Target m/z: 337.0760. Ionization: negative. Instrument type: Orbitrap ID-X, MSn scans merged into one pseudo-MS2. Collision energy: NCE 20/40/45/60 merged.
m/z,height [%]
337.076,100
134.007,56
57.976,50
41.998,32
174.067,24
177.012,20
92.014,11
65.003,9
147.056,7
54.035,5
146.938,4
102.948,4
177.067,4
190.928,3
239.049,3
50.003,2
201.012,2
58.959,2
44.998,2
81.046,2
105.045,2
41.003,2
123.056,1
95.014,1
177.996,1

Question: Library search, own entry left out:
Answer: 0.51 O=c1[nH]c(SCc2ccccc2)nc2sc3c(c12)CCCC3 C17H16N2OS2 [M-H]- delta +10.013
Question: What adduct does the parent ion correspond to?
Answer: [M-H]-
Question: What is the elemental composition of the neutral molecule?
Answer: C17H14N4O2S
Question: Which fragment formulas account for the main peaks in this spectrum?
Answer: 177.012 C8H5N2OS-; 174.067 C9H8N3O-; 147.056 C8H7N2O-; 134.007 C7H4NS-; 92.014 C5H2NO-; 65.003 C4HO-; 41.998 CNO-
Question: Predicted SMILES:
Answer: Cn1nccc1-c1ccc(CNC(=O)c2ccc3ncsc3c2)o1
